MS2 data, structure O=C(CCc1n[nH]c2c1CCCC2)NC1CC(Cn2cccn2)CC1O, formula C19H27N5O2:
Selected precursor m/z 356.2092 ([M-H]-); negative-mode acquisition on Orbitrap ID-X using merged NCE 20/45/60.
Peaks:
m/z	abundance
356.209	1000
67.030	525
175.088	275
174.104	170
192.115	132
147.093	77
121.077	53
41.998	35
41.003	27
149.109	22
268.147	20
